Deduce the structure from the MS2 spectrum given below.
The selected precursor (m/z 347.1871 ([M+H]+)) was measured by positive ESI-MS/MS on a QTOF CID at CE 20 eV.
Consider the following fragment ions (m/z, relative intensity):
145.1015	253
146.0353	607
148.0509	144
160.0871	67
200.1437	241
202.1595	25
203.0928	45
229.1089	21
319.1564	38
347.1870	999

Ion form [M+H]+; neutral M computed as 347.1871 - 1.0073 = 346.1798.
With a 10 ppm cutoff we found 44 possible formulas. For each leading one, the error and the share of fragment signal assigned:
C21H22N4O +1.3 ppm, 100%
C18H23FN4O2 -2.0 ppm, 97%
C18H26N4OS -8.4 ppm, 97%
C21H22N4O (+1.3 ppm, RDBE 13) gives the best fit to the product ions.
Consistent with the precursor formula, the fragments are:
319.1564 C19H19N4O+, loss of ethylene (C2H4)
203.0928 C10H11N4O+, loss of C11H12
200.1437 C14H18N+, loss of C7H5N3O
148.0509 C7H6N3O+, loss of C14H17N
146.0353 C7H4N3O+, loss of C14H19N
145.1015 C11H13+, loss of C10H10N4O
Annotation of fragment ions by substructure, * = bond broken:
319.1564 *C(*)N(C(=O)c1cnc2[nH]ncc2c1)C1CC(c2ccccc2C)C1
203.0928 *N(C(=O)c1cnc2[nH]ncc2c1)C1CC1
200.1437 *N(C1CC1)C1CC(c2ccccc2C)C1
148.0509 *C(=O)c1cnc2[nH]ncc2c1
Correct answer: Cc1ccccc1C1CC(N(C(=O)c2cnc3[nH]ncc3c2)C2CC2)C1 with formula C21H22N4O
